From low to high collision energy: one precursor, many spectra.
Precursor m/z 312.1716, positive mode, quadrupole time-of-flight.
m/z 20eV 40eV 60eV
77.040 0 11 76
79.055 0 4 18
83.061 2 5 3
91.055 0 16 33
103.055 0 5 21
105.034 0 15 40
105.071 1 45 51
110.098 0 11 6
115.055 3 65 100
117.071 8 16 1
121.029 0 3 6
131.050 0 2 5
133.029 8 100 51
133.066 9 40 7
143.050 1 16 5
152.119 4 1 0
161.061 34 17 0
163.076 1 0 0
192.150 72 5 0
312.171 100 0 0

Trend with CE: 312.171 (C18H22N3O2+) dominant early, 115.055 (C9H7+) dominant late.
ADDUCT: [M+H]+
FRAGMENTS: 161.061 C10H9O2+, 143.050 C10H7O+, 133.066 C9H9O+, 133.029 C8H5O2+, 117.071 C9H9+, 115.055 C9H7+, 105.071 C8H9+, 105.034 C7H5O+
FORMULA: C18H21N3O2
SMILES: Cn1ccnc1C1CCN(C(=O)c2ccccc2OC2CC2)C1
